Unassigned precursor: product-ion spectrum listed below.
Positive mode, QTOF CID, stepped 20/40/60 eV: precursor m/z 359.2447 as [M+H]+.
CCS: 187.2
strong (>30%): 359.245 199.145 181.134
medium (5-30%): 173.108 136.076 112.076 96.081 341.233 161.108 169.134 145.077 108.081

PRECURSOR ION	C20H31N4O2+
FORMULA	C20H30N4O2
GROUPS	amide; alcohol; tertiary amine; benzene ring; piperidine; imidazole
SMILES	CCCn1c(CN2CCCC(O)(CC(=O)N(C)C)C2)nc2ccccc21
